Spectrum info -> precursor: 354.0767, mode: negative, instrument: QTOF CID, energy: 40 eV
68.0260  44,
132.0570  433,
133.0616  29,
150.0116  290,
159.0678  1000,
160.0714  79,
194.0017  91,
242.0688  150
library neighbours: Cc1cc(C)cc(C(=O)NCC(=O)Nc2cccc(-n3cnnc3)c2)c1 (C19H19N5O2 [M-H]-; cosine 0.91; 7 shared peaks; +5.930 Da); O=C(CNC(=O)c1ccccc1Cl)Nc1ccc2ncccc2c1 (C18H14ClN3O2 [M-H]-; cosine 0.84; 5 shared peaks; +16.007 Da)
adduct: [M-H]-
formula: C17H14ClN5O2
groups: amide, benzene ring, aryl chloride
smiles: O=C(CNC(=O)c1ccccc1Cl)Nc1cccc(-n2cnnc2)c1
